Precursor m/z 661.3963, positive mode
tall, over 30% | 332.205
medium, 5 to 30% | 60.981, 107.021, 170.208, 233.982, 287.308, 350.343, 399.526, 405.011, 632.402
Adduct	[2M+H]+
Formula	C19H26N2O3
Instrument	Bruker timsTOF Pro 2
Collision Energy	20 eV
Ccs	248.6
